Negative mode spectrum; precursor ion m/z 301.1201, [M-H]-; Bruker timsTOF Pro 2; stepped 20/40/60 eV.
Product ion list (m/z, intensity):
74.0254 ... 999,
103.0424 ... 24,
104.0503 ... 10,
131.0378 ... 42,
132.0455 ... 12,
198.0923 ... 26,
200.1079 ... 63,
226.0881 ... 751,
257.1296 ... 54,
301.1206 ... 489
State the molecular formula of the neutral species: C16H18N2O4
Resolved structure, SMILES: O=C(O)CNC(=O)Cc1ccc(NC(=O)C2CC=CC2)cc1
